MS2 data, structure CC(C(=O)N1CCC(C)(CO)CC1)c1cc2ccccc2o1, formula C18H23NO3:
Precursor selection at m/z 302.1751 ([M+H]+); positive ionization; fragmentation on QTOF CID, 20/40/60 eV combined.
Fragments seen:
67.055 4 C5H7+
70.066 3 C4H8N+
83.086 6 C6H11+
91.055 7 C7H7+
95.086 10 C7H11+
96.082 12 C6H10N+
112.113 15 C7H14N+
114.056 6
115.055 8 C9H7+
117.071 9 C9H9+
126.092 4 C7H12NO+
128.107 4 C7H14NO+
130.124 21 C7H16NO+
145.065 28 C10H9O+
156.103 53 C8H14NO2+
302.176 100 C18H24NO3+
